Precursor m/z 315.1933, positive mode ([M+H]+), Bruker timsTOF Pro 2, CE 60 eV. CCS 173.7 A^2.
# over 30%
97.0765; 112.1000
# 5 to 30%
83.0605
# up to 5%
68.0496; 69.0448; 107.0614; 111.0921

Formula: C16H22N6O
Rdbe: 9
Groups: amide; tertiary amine; piperazine; imidazole; pyrimidine
Smiles: CCN1CCN(C(=O)c2cc(C)nc(C)n2)CC1c1ncc[nH]1
